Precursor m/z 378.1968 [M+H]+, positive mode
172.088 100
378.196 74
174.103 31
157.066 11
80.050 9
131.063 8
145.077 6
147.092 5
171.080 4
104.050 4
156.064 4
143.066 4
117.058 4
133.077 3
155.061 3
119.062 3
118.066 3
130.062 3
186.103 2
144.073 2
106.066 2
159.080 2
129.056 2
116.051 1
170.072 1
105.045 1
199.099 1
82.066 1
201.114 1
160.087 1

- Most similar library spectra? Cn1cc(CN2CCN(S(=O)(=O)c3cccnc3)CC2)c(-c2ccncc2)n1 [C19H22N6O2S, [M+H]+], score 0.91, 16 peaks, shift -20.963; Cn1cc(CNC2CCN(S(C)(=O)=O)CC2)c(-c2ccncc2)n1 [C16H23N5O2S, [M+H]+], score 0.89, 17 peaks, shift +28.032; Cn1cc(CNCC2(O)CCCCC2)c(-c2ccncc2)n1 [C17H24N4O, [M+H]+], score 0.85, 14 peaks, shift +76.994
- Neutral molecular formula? C18H27N5O2S
- What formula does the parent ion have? C18H28N5O2S+
- Deduced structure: CCN(C1CCN(Cc2cn(C)nc2-c2ccncc2)CC1)S(C)(=O)=O
- MS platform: Bruker timsTOF Pro 2
- Which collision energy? stepped 20/40/60 eV
- CCS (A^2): 186.7
